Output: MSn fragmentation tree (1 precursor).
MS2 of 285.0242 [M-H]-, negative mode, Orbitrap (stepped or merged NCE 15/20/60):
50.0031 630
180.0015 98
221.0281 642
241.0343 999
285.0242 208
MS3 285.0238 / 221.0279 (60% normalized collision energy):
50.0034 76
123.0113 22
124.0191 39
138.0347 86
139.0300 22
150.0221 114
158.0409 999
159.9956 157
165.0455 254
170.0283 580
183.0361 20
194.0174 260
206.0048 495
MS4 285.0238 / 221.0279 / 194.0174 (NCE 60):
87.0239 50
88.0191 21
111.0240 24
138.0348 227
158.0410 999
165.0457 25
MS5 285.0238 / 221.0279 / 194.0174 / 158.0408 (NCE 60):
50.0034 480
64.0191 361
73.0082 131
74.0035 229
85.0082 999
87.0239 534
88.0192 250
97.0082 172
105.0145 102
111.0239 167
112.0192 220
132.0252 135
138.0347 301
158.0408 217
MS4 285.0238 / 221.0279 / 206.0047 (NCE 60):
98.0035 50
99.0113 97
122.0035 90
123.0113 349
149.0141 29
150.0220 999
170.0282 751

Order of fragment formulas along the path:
C12H8ClF2N2O2-, minus CHFO2 gives C11H7ClFN2-, minus CHN gives C10H6ClFN-, minus ClH gives C10H5FN-
C12H8ClF2N2O2-, minus CHFO2 gives C11H7ClFN2-, minus CH3 gives C10H4ClFN2-
Formula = C12H9ClF2N2O2
Smiles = Cc1nn(-c2cccc(Cl)c2)c(C(F)F)c1C(=O)O
